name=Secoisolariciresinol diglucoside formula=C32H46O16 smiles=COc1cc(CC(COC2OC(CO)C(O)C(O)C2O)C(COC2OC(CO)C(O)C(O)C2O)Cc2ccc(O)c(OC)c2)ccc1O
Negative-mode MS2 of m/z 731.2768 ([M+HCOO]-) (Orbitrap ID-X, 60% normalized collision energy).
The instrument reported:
strong (>30%): 59.0134 [C2H3O2-] 71.0134 [C3H3O2-] 122.0369 [C7H6O2-] 165.0552 361.1642 [C20H25O6-]
medium (5-30%): 73.0290 [C3H5O2-] 83.0134 [C4H3O2-] 85.0291 [C4H5O2-] 89.0240 [C3H5O3-] 101.0240 [C4H5O3-] 109.0290 [C6H5O2-] 113.0240 [C5H5O3-] 121.0291 [C7H5O2-] 147.0448 [C9H7O2-] 179.0709 [C10H11O3-] 313.1437 [C19H21O4-] 315.1230 328.1299 [C19H20O5-] 346.1407 [C19H22O6-] 347.1483 [C19H23O6-]
